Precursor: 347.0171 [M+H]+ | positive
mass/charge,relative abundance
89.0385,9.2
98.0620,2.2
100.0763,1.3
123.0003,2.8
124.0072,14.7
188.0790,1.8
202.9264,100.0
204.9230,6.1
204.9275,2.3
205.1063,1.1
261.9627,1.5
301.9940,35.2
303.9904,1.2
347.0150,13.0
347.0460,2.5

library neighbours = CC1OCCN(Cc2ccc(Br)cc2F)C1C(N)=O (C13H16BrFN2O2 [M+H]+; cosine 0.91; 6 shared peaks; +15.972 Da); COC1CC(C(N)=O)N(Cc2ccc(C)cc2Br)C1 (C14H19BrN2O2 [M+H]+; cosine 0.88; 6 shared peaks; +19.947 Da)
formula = C13H16BrClN2O2
groups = amide; tertiary amine; benzene ring; morpholine; aryl chloride; aryl bromide
smiles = CC1OCCN(Cc2ccc(Cl)cc2Br)C1C(N)=O
name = (2R,3S)-4-[(2-bromo-4-chlorophenyl)methyl]-2-methylmorpholine-3-carboxamide
instrument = Bruker timsTOF Pro 2
collision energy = 20/40/60 eV combined
ccs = 164.1
